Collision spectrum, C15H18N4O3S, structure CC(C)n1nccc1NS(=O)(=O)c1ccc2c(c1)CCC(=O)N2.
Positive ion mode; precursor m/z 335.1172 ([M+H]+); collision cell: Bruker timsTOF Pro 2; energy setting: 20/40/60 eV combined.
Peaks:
83.0480 [10] 91.0548 [9][C7H7+] 92.0623 [8][C7H8+] 104.0502 [7][C7H6N+]
117.0576 [5][C8H7N+] 118.0658 [27][C8H8N+] 119.0735 [27][C8H9N+] 134.0608 [7][C8H8NO+]
146.0608 [21][C9H8NO+] 147.0685 [24] 148.0762 [21][C9H10NO+] 162.0557 [13]
170.0008 [10][C5H4N3O2S+] 172.0846 [6] 200.0821 [14] 210.0222 [11][C9H8NO3S+]
227.0931 [43] 293.0706 [100][C12H13N4O3S+] 295.0681 [5] 335.1175 [21][C15H19N4O3S+]
CCS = 182.2
